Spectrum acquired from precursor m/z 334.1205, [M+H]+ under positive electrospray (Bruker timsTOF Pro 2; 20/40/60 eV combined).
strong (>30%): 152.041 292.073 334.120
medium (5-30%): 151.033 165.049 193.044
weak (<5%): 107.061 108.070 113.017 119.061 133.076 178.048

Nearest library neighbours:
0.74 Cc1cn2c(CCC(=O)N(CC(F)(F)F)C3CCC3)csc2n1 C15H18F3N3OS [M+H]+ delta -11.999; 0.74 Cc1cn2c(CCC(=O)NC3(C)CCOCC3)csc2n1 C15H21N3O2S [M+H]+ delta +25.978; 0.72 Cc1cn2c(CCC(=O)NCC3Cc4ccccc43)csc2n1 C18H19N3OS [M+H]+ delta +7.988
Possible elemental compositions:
C8H18ClF2N7O3 (+1.4 ppm), C14H18F3N3OS (+2.9 ppm), C10H18F3N3O6 (-4.6 ppm), C13H26ClF2NS2 (-9.3 ppm); 70 CHNOPSFCl formulas within 10 ppm
What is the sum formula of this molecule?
C14H18F3N3OS
What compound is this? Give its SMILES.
Cc1cn2c(CCC(=O)N(CC(F)(F)F)C(C)C)csc2n1
